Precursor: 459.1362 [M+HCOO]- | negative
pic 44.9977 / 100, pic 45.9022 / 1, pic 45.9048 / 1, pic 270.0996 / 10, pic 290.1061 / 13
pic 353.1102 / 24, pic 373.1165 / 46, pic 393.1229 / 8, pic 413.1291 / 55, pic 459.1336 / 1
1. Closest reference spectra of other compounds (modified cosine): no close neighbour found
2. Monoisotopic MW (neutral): 414.1378
3. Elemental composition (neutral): C17H20F6N2O3
4. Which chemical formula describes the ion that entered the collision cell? C18H21F6N2O5-
5. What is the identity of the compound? flecainide
6. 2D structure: C1CCC(CNC(=O)c2cc(OCC(F)(F)F)ccc2OCC(F)(F)F)NC1
7. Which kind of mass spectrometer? Orbitrap ID-X
8. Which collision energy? 15% (normalized)
